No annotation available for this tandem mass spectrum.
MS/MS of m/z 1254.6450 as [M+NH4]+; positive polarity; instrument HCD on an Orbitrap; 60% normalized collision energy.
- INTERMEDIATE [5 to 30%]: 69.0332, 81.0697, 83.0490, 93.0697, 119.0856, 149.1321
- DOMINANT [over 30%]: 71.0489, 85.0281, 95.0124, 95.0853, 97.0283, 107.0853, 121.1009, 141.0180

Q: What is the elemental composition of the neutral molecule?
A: C59H96O27
Q: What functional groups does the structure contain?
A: carboxylic acid; alcohol; glycoside
Q: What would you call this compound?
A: Primulic acid 2
Q: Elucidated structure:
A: CC1OC(OC2C(OC3C(O)C(C(=O)O)OC(OC4CCC5(C)C(CCC6(C)C5CCC57OCC8(CCC(C)(C)CC85)C(O)CC67C)C4(C)C)C3OC3OC(CO)C(OC4OCC(O)C(O)C4O)C(O)C3O)OC(CO)C(O)C2O)C(O)C(O)C1O
